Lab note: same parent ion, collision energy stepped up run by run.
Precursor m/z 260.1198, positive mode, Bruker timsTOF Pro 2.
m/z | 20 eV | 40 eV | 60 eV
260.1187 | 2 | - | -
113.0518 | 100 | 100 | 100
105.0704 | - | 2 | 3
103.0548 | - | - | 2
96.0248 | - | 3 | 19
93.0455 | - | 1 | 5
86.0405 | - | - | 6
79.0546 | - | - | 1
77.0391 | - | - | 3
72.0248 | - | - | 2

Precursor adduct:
[M+H]+
Fragment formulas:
113.0518 C5H6FN2+; 96.0248 C5H3FN+
Q: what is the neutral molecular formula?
C14H14FN3O
Output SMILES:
c1nccc(NC(=O)NC(C)c2ccccc2)c1F
